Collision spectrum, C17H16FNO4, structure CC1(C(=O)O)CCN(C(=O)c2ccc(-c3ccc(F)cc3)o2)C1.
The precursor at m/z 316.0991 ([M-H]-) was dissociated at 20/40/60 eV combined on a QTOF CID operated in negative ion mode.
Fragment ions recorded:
mz: 119.0298, 141.0340, 161.0410, 272.1096, 316.0992
Abundance: 3, 5, 96, 58, 100
Ion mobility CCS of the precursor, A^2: 179.8
